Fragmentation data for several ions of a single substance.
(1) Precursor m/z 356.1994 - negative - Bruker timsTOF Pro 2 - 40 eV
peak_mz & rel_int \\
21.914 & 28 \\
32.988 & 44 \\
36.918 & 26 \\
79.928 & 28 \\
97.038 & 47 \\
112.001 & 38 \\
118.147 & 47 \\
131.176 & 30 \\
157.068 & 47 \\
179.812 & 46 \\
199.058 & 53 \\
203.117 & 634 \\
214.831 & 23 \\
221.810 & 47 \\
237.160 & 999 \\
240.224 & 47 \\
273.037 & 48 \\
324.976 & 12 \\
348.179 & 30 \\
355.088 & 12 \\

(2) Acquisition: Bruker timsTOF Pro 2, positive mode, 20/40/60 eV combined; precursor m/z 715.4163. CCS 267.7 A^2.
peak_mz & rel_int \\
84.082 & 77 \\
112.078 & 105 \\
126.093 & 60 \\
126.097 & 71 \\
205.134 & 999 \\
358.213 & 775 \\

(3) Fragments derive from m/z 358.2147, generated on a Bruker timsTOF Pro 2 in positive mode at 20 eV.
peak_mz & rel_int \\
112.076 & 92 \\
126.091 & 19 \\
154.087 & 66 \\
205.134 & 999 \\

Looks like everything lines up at 357.2067 from 356.1994 as [M-H]-, 357.2045 from 715.4163 as [2M+H]+, 357.2074 from 358.2147 as [M+H]+ neutral.
From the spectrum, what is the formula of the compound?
C20H27N3O3
Determine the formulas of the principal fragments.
from the [2M+H]+ precursor, 358.213 C20H28N3O3+, 205.134 C12H17N2O+, 126.093 C7H12NO+, 112.078 C6H10NO+, 84.082 C5H10N+
Structure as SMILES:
C1CN(C(=O)C(C)NC(=O)C2CCC2)CCC1C(=O)Nc1ccccc1
